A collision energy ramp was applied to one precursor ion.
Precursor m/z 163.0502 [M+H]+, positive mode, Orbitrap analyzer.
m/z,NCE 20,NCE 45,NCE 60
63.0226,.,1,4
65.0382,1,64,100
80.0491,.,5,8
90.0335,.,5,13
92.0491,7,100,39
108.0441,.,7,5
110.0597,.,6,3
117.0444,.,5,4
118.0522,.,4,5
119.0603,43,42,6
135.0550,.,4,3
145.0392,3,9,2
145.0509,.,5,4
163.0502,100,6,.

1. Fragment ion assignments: 119.0603 C7H7N2+
2. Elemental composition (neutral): C8H6N2O2
3. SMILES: O=C(O)c1ccc2[nH]ncc2c1
4. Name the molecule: 1H-indazole-5-carboxylic Acid
